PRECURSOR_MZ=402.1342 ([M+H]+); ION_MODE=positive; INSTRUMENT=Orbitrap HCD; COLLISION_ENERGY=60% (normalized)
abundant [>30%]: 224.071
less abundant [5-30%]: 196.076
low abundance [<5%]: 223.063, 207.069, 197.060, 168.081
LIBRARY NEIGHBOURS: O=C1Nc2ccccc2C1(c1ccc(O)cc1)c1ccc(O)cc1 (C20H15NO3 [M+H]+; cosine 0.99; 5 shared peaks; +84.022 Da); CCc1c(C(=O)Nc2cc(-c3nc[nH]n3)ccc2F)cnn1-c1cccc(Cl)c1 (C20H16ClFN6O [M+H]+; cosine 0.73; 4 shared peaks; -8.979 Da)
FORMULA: C24H19NO5
PRECURSOR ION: C24H20NO5+
RDBE: 16
CLASS: Phenol esters
SMILES: CC(=O)Oc1ccc(C2(c3ccc(OC(C)=O)cc3)C(=O)Nc3ccccc32)cc1
NAME: Oxyphenisatin acetate
